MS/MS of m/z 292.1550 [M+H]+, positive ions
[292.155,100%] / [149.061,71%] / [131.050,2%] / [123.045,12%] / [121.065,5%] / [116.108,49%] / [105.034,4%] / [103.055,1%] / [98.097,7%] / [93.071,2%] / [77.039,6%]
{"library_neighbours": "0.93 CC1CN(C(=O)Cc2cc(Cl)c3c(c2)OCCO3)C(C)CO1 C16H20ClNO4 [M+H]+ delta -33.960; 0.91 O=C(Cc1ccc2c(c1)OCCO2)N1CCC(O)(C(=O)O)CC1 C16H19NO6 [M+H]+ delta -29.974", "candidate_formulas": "C16H21NO4 (+2.3 ppm), C14H23F2NOS (+3.0 ppm), C9H18FN7O3 (+7.6 ppm); 17 CHNOPSFCl formulas within 10 ppm", "formula": "C16H21NO4", "name": "2-(2,3-dihydro-1,4-benzodioxin-6-yl)-1-[4-(hydroxymethyl)piperidin-1-yl]ethan-1-one", "smiles": "O1CCOc2cc(CC(=O)N3CCC(CO)CC3)ccc21", "instrument": "Bruker timsTOF Pro 2", "collision_energy": "stepped 20/40/60 eV", "ccs": "170.3"}
